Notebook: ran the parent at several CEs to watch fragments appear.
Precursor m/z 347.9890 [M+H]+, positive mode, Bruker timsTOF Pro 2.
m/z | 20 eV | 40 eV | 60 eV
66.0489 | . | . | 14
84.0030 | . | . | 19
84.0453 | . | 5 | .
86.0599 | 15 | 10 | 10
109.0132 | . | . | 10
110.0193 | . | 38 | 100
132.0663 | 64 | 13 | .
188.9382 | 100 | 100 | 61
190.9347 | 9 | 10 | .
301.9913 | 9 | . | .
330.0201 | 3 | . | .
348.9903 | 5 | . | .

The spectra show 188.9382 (C6H6BrS+) as the strongest signal at low energy, with 110.0193 (C6H6S+) taking its place at high energy.
{"fragments": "188.9382 C6H6BrS+, 132.0663 C5H10NO3+, 110.0193 C6H6S+, 86.0599 C4H8NO+, 84.0030 C4H4S+", "formula": "C12H14BrNO4S", "name": "4-[2-(5-bromothiophen-2-yl)propanoyl]morpholine-3-carboxylic acid", "smiles": "CC(C(=O)N1CCOCC1C(=O)O)c1ccc(Br)s1"}
